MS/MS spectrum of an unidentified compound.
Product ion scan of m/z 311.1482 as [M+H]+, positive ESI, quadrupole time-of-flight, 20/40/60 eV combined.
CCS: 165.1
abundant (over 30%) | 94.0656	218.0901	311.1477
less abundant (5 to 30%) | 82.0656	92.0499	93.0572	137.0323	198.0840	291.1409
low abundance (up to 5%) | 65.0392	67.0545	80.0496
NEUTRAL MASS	310.1405
PRECURSOR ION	C15H18F3N4+
FRAGMENTS	218.0901 C9H11F3N3+; 198.0840 C9H10F2N3+; 94.0656 C6H8N+; 92.0499 C6H6N+; 82.0656 C5H8N+
FORMULA	C15H17F3N4
GROUPS	tertiary amine, pyridine, piperidine, imidazole, trifluoromethyl
SMILES	FC(F)(F)c1c[nH]c(C2CCN(Cc3cccnc3)CC2)n1
